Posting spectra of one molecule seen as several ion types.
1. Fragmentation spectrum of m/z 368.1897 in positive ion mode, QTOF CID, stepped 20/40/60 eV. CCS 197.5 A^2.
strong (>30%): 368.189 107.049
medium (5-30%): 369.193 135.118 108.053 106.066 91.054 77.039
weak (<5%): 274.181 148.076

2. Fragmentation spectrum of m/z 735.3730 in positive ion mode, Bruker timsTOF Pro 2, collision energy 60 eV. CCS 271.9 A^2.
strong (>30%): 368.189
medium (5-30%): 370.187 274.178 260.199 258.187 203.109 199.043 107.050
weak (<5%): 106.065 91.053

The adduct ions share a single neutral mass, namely 367.1824 from 368.1897 as [M+H]+, 367.1829 from 735.3730 as [2M+H]+.
Question: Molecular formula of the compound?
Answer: C19H29NO4S
Question: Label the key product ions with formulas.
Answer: from the [2M+H]+ precursor, 368.189 C19H30NO4S+; 260.199 C17H26NO+; 258.187 C17H24NO+; 199.043 C9H11O3S+; 107.050 C7H7O+
Question: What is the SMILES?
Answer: CC(CC(=O)NCc1ccc(S(=O)(=O)CCO)cc1)C1CCCCC1
